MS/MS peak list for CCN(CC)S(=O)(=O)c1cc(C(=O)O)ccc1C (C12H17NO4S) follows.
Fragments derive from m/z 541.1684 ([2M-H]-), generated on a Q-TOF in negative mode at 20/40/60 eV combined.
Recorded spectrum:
m/z (Th)                  relative abundance [%]
270.0811                  100
226.0900                  18
136.0443                  66
64.9714                   3
